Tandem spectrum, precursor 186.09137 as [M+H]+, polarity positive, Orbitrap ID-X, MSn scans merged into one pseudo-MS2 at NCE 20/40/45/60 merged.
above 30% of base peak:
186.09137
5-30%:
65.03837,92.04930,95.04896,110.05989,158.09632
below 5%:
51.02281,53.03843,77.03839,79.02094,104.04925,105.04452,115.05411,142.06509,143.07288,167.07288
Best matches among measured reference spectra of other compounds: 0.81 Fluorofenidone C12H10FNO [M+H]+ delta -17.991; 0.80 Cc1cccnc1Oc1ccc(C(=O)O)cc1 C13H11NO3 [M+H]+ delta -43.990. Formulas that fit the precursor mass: C12H11NO (+0.2 ppm), C4H13ClFN5 (-1.4 ppm). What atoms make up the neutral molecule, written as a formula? C12H11NO. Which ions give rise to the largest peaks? 158.09632 C11H12N+; 110.05989 C6H8NO+; 92.04930 C6H6N+. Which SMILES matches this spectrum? Cc1ccc(=O)n(-c2ccccc2)c1. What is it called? Pirfenidone.
